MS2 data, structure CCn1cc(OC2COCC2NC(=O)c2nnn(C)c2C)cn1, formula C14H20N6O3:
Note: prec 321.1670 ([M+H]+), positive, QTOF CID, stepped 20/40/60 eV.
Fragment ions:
321.167 999 C14H21N6O3+
208.109 141 C10H14N3O2+
193.110 214 C9H13N4O+
181.098 667 C9H13N2O2+
151.089 147
125.072 146 C6H9N2O+
124.052 267 C5H6N3O+
96.045 186 C5H6NO+
